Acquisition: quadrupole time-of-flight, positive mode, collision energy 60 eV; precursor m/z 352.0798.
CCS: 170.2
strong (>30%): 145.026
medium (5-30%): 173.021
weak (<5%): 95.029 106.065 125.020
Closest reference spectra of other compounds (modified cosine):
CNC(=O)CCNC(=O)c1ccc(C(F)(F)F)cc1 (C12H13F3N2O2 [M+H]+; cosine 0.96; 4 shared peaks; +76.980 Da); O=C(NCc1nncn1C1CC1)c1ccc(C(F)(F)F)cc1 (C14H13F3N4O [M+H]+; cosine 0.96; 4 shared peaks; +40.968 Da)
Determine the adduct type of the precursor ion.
[M+H]+
Chemical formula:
C17H12F3NO4
The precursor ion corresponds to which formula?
C17H13F3NO4+
Determine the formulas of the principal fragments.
173.021 C8H4F3O+; 145.026 C7H4F3+
Name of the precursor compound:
4-[3-(trifluoromethyl)benzoyl]-3,4-dihydro-2H-1,4-benzoxazine-2-carboxylic acid
Propose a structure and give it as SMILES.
c1ccc(C(=O)N2CC(C(=O)O)Oc3ccccc32)cc1C(F)(F)F
